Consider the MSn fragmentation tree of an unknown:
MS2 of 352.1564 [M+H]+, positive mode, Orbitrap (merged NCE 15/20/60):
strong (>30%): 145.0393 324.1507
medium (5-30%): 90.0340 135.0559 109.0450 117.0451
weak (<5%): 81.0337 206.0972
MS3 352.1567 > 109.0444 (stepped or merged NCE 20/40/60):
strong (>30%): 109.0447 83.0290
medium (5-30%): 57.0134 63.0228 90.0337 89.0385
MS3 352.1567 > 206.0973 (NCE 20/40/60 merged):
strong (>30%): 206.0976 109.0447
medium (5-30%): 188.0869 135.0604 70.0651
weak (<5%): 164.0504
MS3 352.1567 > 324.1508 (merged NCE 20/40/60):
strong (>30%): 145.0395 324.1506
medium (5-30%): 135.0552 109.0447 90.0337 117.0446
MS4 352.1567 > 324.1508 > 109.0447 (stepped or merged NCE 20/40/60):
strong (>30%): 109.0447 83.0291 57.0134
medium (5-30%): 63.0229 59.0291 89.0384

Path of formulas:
C19H19FN5O+ -(C12H13N5O)-> C7H6F+
C19H19FN5O+ -(C7H6N4)-> C12H13FNO+
C19H19FN5O+ -(N2)-> C19H19FN3O+ -(C12H13N3O)-> C7H6F+
Question: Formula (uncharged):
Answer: C19H18FN5O
Question: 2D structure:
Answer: O=C(c1cccc(-n2cnnn2)c1)N1CCCC1Cc1ccc(F)cc1
